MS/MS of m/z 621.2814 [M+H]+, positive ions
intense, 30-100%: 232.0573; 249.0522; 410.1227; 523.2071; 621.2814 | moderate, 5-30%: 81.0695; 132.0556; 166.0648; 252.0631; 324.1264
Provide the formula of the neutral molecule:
C33H35F3N6O3
Calculated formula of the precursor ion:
C33H36F3N6O3+
2D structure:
CC(C)CCNC(=O)c1ccc2c(c1)nc(Nc1n[nH]c3ccc(-c4ccccc4OC(F)(F)F)cc13)n2C1CCC(O)CC1
What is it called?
IRAK inhibitor 4
Instrument:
Orbitrap ID-X
Collision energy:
NCE 20/45/60 merged
